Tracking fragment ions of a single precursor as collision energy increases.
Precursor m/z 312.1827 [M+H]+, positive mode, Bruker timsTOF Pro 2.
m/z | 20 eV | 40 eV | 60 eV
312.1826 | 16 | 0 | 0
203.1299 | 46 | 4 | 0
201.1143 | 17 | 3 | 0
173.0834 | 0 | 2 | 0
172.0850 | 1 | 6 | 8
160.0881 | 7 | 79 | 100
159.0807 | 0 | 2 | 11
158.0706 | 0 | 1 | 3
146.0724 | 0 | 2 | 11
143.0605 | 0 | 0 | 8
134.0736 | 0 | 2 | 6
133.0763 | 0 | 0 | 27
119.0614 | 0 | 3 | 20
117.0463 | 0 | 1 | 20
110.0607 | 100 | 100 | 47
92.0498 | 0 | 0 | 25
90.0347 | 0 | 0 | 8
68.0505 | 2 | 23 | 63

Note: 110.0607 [C6H8NO+] is the top peak at low CE, replaced by 160.0881 [C9H10N3+] once the energy is high.
Molecular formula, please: C17H21N5O
What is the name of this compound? 2-{4-[(3,5-dimethyl-1,2-oxazol-4-yl)methyl]piperazin-1-yl}-6-methylpyridine-3-carbonitrile
Compound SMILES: Cc1ccc(C#N)c(N2CCN(Cc3c(C)noc3C)CC2)n1
